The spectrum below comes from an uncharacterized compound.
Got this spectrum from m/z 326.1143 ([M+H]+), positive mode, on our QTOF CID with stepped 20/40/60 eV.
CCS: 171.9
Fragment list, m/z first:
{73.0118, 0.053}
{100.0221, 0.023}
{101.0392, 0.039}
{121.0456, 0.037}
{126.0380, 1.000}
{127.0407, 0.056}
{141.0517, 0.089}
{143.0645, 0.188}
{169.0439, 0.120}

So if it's [M+H]+, the molecule itself is 326.1143 - 1.0073 = 325.1070 Da.
Formula: C15H17F2N3OS, +3.0 ppm, RDBE 8 (one of 56 candidates at 10 ppm).
Consistent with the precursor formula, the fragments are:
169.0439 C7H9N2OS+, loss of C8H9F2N
141.0517 C8H7F2+, loss of C7H11N3OS
Which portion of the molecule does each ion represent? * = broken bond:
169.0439 *C(=O)NC(C)c1nc(C)cs1
141.0517 *C(C)c1ccc(F)cc1F
Identity: 1-[1-(2,4-difluorophenyl)ethyl]-3-[1-(4-methyl-1,3-thiazol-2-yl)ethyl]urea, C15H17F2N3OS, structure Cc1csc(C(C)NC(=O)NC(C)c2ccc(F)cc2F)n1.
